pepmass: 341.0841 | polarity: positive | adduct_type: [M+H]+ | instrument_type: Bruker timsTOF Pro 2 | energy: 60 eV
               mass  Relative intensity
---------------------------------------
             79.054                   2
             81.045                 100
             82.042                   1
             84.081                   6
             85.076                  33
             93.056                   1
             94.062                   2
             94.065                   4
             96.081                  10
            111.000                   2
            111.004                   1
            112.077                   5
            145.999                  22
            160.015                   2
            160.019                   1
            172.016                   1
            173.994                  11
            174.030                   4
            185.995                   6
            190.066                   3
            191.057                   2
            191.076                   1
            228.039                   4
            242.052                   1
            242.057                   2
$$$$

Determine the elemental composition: C14H17ClN4O2S. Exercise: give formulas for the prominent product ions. 85.076 C4H9N2+, 84.081 C5H10N+, 81.045 C4H5N2+. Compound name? 1-(3-chlorobenzenesulfonyl)-4-[(1H-imidazol-5-yl)methyl]piperazine. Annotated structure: O=S(=O)(c1cccc(Cl)c1)N1CCN(Cc2cnc[nH]2)CC1.
